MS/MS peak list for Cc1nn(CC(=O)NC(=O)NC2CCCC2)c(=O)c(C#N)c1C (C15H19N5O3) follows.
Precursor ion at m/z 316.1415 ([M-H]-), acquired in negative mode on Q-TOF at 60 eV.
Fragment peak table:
{76.019, 0.046}
{77.027, 0.038} <C5H3N->
{91.030, 0.046} <C5H3N2->
{92.014, 0.172}
{99.020, 0.058} <C3H3N2O2->
{118.029, 0.532} <C7H4NO->
{119.025, 1.000} <C6H3N2O->
{132.032, 0.066}
{133.040, 0.269} <C7H5N2O->
{134.048, 0.058}
{142.041, 0.292} <C8H4N3->
{143.048, 0.357}
{146.036, 0.138} <C7H4N3O->
{147.019, 0.078}
{147.043, 0.160}
{162.067, 0.083} <C8H8N3O->
